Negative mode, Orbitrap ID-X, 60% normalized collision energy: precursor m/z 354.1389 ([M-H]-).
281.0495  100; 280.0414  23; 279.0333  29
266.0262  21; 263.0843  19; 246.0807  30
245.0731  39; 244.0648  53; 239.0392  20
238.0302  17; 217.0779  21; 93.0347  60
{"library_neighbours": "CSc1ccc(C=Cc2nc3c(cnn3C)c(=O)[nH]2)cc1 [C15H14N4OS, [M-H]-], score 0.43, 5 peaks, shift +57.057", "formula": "C20H22ClN3O", "precursor_ion": "C20H21ClN3O-", "fragments": "281.0495 C16H10ClN2O-, 279.0333 C16H8ClN2O-, 93.0347 C6H5O-", "neutral_losses": "C4H11N (diethylamine) to 281.0495", "class": "Aminoquinolines and derivatives", "groups": "phenol, tertiary amine, aniline nitrogen, benzene ring, pyridine, aryl chloride", "name": "amodiaquine", "smiles": "CCN(CC)Cc1cc(Nc2ccnc3cc(Cl)ccc23)ccc1O"}
